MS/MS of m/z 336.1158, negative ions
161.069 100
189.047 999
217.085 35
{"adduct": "[M-H]-", "neutral_mass": "337.1227", "formula": "C19H16FN3O2", "fragments": "189.047 C10H6FN2O-", "groups": "amide; benzene ring; aryl fluoride", "smiles": "O=C(CCn1nc(-c2ccc(F)cc2)ccc1=O)Nc1ccccc1", "instrument": "Bruker timsTOF Pro 2", "collision_energy": "20 eV", "ccs": "195.5"}
